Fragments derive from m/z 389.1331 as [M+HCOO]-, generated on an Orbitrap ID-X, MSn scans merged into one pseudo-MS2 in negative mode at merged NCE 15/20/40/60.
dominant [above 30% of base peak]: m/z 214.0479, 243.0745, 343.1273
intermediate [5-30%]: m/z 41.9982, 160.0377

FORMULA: C16H19F3N2O3
DIAGNOSTIC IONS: 41.9982 = cyanate
SMILES: N1(C(=O)OC(C)(C)C)CC(C(=O)Nc2cccc(C(F)(F)F)c2)C1
